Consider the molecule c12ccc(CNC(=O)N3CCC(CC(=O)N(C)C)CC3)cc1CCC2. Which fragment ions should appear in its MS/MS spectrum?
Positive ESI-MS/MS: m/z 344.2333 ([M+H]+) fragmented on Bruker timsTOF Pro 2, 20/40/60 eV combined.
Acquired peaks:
{72.045, 9}[C3H6NO+] {82.065, 8}[C5H8N+] {91.055, 14}[C7H7+] {115.055, 4}[C9H7+] {116.050, 9}[C8H6N+] {116.063, 8}[C9H8+] {126.092, 9}[C7H12NO+] {129.071, 4}[C10H9+] {131.086, 100}[C10H11+] {144.045, 13}[C9H6NO+] {154.123, 5}[C9H16NO+] {169.134, 5}[C9H17N2O+] {171.150, 4}[C9H19N2O+] {197.129, 17}[C10H17N2O2+] {214.155, 7}[C10H20N3O2+] {303.149, 2} {344.234, 7}[C20H30N3O2+]
